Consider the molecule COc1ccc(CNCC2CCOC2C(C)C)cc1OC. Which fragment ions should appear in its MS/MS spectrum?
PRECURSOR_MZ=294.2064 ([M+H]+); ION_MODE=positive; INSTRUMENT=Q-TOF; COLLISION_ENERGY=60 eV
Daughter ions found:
strong (>30%): 107.050 151.076
medium (5-30%): 77.039 78.047 79.055 80.062 89.039 90.047 91.054 105.034 106.042 135.045
CCS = 174.2
